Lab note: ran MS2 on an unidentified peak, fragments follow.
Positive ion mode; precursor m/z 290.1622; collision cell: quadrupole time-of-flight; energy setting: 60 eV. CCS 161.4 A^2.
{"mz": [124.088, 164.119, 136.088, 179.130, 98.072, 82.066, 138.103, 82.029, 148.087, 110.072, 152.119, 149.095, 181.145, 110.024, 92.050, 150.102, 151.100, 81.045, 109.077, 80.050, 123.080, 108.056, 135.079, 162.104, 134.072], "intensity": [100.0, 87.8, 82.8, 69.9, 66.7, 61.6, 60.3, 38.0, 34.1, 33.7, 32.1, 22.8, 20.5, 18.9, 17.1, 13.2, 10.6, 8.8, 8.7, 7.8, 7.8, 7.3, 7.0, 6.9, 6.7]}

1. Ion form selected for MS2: [M+H]+
2. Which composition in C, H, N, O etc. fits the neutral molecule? C14H19N5O2
3. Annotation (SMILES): CCc1nc(C2CCN(C(=O)Cc3ccon3)CC2)n[nH]1
